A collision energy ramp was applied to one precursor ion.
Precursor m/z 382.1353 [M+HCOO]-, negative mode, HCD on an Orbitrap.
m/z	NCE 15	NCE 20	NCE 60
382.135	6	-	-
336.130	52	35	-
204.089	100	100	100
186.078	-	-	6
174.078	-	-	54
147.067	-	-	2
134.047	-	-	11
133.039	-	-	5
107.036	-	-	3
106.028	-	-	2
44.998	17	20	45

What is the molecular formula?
C14H19N5O5
Chemical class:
Nucleosides, nucleotides, and analogues / Purine nucleosides
Elucidated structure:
OCC1OC(n2cnc3c(NC4CCOC4)ncnc32)C(O)C1O
Name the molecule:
Tecadenoson
